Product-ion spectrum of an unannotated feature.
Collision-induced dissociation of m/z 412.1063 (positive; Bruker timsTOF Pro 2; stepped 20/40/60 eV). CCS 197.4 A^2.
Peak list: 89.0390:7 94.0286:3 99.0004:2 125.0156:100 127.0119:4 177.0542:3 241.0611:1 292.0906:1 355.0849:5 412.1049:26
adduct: [M+H]+
precursor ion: C21H19ClN3O4+
diagnostic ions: 125.0156 = chlorobenzyl
formula: C21H18ClN3O4
name: N-[3-(carbamoylmethoxy)phenyl]-1-[(2-chlorophenyl)methyl]-6-oxo-1,6-dihydropyridine-3-carboxamide
smiles: NC(=O)COc1cccc(NC(=O)c2ccc(=O)n(Cc3ccccc3Cl)c2)c1
